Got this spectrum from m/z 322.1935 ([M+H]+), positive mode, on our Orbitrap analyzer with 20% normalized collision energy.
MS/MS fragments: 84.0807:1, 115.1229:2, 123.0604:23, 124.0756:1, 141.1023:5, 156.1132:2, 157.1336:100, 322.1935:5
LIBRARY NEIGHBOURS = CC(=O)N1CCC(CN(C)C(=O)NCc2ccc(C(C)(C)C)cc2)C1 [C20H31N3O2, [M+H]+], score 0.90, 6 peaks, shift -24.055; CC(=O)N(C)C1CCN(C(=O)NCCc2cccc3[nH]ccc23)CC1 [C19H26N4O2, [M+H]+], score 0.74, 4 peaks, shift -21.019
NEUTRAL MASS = 321.1853
FORMULA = C17H24FN3O2
FRAGMENTS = 157.1336 C8H17N2O+, 141.1023 C7H13N2O+, 123.0604 C8H8F+
GROUPS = amide, urea, benzene ring, pyrrolidine, aryl fluoride
SMILES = CC(=O)N1CCC(CN(C)C(=O)NCc2ccc(F)c(C)c2)C1
